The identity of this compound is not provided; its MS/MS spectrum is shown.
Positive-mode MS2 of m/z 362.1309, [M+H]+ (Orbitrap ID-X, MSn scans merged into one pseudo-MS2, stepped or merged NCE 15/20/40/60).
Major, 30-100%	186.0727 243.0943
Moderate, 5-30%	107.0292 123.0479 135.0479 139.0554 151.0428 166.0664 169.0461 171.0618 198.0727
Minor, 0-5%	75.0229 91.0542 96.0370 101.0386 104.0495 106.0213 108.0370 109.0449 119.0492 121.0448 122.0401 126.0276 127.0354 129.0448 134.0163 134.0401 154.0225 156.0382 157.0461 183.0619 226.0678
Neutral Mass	361.1238
Formula	C18H17F2N3O3
Groups	lactam, methoxy, urea, benzene ring, aryl fluoride
Smiles	COc1cc(F)c(C2CNC(=O)C2NC(=O)Nc2ccccc2)c(F)c1
